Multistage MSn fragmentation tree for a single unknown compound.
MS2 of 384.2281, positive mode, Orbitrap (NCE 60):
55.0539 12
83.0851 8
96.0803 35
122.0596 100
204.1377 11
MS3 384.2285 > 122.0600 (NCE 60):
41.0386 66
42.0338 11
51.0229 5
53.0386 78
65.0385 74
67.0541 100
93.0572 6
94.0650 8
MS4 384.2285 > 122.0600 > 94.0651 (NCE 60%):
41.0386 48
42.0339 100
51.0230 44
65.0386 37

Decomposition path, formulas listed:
C22H30N3O3+ -(C15H22N2O2)-> C7H8NO+ -(CO)-> C6H8N+
1. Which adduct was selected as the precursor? [M+H]+
2. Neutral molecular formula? C22H29N3O3
3. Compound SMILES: COc1cc(NC(=O)c2cc(C)n(C3CCCCC3)c2C)ccc1NC(C)=O
